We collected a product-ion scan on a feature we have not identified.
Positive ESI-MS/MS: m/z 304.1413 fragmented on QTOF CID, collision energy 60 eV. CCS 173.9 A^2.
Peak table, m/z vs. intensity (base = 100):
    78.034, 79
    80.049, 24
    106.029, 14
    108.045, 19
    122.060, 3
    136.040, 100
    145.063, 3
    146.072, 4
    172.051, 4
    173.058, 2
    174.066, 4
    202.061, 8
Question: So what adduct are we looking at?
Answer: [M+H]+
Question: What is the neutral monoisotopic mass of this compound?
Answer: 303.1331
Question: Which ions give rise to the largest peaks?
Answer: 136.040 C7H6NO2+; 80.049 C5H6N+; 78.034 C5H4N+
Question: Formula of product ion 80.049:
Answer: C5H6N+
Question: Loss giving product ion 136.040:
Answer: C7H12N4O
Question: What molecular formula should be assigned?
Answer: C14H17N5O3
Question: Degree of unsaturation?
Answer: 9
Question: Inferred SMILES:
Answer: COc1ncccc1C(=O)Nc1cnn(CC(=O)N(C)C)c1
